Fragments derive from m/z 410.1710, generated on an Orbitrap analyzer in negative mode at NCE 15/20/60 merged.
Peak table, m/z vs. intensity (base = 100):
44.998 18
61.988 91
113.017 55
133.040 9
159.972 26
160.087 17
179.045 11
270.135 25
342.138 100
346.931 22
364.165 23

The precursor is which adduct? [M+HCOO]-. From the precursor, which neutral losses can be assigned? CH2O2 (formic acid from the adduct) to 364.165. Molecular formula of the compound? C21H23N3O3. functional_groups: amide, benzene ring, furan, pyrazole. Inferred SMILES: O=C(NCCn1cc(-c2ccoc2)cn1)C1(c2ccccc2)CCOCC1.
